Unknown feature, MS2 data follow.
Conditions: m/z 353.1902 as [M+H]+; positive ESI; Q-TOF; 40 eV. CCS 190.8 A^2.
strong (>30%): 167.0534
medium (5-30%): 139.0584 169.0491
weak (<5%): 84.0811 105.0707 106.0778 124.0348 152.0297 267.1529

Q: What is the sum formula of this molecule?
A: C18H28N2O3S
Q: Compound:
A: 5-tert-butyl-N-[1-(3-methoxypropanoyl)piperidin-4-yl]thiophene-2-carboxamide
Q: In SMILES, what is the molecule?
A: COCCC(=O)N1CCC(NC(=O)c2ccc(C(C)(C)C)s2)CC1
